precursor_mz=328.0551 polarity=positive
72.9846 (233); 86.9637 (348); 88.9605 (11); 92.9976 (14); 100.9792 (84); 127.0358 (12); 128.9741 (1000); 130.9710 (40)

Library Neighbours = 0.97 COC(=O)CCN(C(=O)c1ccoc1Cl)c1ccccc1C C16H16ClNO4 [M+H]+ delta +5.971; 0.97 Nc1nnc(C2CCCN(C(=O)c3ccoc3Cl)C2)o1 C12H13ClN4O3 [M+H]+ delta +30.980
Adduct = [M+H]+
Neutral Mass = 327.0474
Formula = C15H12ClF2NO3
Precursor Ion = C15H13ClF2NO3+
Smiles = c1c(F)ccc(F)c1C1CC(O)CN1C(=O)c1ccoc1Cl
Instrument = Bruker timsTOF Pro 2
Collision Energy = 60 eV
Ccs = 162.4
